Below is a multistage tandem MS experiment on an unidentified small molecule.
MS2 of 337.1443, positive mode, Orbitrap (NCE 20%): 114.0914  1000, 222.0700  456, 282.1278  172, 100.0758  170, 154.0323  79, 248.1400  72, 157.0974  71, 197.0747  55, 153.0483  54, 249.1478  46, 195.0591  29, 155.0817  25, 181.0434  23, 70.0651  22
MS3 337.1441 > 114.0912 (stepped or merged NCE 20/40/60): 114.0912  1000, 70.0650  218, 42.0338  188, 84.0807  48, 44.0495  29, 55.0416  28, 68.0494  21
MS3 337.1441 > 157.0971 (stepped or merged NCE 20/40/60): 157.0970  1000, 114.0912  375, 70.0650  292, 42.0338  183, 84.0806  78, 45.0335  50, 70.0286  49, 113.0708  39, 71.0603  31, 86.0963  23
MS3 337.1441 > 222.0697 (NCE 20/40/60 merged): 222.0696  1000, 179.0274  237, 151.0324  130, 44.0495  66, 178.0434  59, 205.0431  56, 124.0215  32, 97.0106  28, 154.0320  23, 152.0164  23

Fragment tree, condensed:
C14H21N6O2S+ -(C8H9N5OS)-> C6H12NO+
C14H21N6O2S+ -(C7H8N4S)-> C7H13N2O2+
ADDUCT: [M+H]+
FORMULA: C14H20N6O2S
SMILES: C(CNC(=O)c1c(-n2cnnn2)sc(C)c1C)N1CCOCC1
